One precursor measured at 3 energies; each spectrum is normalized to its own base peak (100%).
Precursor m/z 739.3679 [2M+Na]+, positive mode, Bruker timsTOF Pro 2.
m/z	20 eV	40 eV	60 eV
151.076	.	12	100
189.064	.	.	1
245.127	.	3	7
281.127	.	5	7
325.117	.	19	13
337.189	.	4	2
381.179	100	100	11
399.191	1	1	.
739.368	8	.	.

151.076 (C9H11O2+) becomes the base peak at high energy, while 381.179 (C20H26N2NaO4+) holds that role at low energy.
Write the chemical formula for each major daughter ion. 381.179 C20H26N2NaO4+; 325.117 C16H18N2NaO4+; 151.076 C9H11O2+. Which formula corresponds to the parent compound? C20H26N2O4. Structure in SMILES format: COc1ccc(COC(=O)c2cc(C3CC3)n(C(C)(C)C)n2)cc1OC.
